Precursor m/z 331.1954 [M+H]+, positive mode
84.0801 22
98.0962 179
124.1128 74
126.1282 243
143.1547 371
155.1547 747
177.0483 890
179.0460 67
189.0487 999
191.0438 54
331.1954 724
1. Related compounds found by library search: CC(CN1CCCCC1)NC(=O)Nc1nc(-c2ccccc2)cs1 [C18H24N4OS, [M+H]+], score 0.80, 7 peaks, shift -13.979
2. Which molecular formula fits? C18H26N4S
3. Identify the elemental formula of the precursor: C18H27N4S+
4. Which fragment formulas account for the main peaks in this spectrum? 189.0487 C10H9N2S+; 177.0483 C9H9N2S+; 155.1547 C9H19N2+; 143.1547 C8H19N2+; 126.1282 C8H16N+; 124.1128 C8H14N+; 98.0962 C6H12N+
5. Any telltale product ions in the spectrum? 84.0801 = tetrahydropyridinium (piperidine type)
6. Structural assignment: CC(C)N1CCC(NCCc2nc(-c3ccccn3)cs2)CC1
7. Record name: 1-(propan-2-yl)-N-{2-[4-(pyridin-2-yl)-1,3-thiazol-2-yl]ethyl}piperidin-4-amine
8. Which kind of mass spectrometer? Bruker timsTOF Pro 2
9. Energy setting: 20 eV
10. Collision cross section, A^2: 172.0
